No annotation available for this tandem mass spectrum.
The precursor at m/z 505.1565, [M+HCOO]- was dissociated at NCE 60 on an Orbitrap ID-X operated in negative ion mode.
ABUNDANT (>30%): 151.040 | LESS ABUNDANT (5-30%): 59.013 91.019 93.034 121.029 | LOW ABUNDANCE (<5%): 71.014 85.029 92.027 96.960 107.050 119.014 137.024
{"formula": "C20H28O12", "smiles": "COC(=O)c1ccccc1OC1OC(CO)C(O)C(O)C1OC1OC(C)C(O)C(O)C1O"}
